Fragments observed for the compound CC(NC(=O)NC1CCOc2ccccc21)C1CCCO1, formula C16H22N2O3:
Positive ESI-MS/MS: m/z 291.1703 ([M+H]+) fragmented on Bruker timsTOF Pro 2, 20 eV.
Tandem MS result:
# major (30-100%)
116.1074 [C6H14NO+]
# moderate (5-30%)
99.0810 [C6H11O+] 133.0655 [C9H9O+] 159.1129 [C7H15N2O2+]
# minor (0-5%)
291.1706 [C16H23N2O3+]
